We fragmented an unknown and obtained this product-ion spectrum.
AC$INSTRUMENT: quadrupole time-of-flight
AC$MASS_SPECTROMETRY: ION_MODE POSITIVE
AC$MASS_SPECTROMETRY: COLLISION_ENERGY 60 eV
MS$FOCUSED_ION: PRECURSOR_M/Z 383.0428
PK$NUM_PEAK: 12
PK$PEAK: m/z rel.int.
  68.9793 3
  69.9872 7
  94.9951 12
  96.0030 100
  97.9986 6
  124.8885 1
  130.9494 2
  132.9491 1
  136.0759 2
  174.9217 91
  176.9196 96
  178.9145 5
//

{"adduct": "[M+H]+", "neutral_mass": "382.0351", "precursor_ion": "C16H20BrN2O2S+", "fragments": "174.9217 C5H4BrS+, 96.0030 C5H4S+, 94.9951 C5H3S+", "formula": "C16H19BrN2O2S", "rdbe": "8", "groups": "amide; methoxy; tertiary amine; benzene ring; thiophene; aryl bromide", "smiles": "COc1ccc(NC(=O)C(C)N(C)Cc2ccc(Br)s2)cc1"}
